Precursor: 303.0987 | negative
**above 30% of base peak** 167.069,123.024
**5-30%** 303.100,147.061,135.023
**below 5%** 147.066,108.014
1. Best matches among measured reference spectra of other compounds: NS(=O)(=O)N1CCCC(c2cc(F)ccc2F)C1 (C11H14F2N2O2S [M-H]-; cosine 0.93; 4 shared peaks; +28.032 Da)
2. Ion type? [M-H]-
3. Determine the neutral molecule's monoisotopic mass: 304.1057
4. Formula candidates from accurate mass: C13H18F2N2O2S (+0.9 ppm), C19H16N2S (+8.4 ppm), C14H17N4O2P (-9.7 ppm); 50 CHNOPSFCl formulas within 10 ppm
5. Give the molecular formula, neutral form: C13H18F2N2O2S
6. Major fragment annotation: 167.069 C10H9F2-, 135.023 C3H7N2O2S-, 123.024 C2H7N2O2S-
7. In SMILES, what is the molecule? CCNS(=O)(=O)N1CCCC(c2cc(F)ccc2F)C1
8. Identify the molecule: 3-(2,5-difluorophenyl)-N-ethylpiperidine-1-sulfonamide
9. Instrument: Bruker timsTOF Pro 2
10. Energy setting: 20 eV
11. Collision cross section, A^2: 166.7
